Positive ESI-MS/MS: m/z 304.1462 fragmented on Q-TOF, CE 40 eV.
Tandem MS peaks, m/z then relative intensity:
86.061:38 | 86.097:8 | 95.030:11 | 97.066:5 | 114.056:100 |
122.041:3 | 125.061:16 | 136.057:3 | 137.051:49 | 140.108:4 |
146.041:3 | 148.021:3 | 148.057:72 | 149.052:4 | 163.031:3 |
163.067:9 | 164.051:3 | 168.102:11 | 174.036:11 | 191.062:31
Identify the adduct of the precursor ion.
[M+H]+
Neutral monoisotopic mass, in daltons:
303.1383
Write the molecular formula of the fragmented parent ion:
C16H19FN3O2+
Major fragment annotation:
191.062 C10H8FN2O+, 137.051 C7H6FN2+, 86.061 C4H8NO+
What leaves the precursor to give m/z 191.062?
C6H11NO
Molecular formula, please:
C16H18FN3O2
What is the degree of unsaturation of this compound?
9
Groups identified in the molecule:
amide; benzene ring; aryl fluoride
In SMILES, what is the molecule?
CN(C(=O)CCc1nc(-c2ccc(F)cc2)no1)C1CCC1
